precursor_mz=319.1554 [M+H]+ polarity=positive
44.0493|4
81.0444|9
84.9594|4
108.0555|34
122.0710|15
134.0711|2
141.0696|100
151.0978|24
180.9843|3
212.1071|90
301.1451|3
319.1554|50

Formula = C19H18N4O
Groups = amide, benzene ring, imidazole, pyrazole
Smiles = c1ccc(CC(=O)NCCn2ccn3nccc23)c2ccccc12
Instrument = Orbitrap ID-X
Collision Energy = stepped or merged NCE 20/30/60
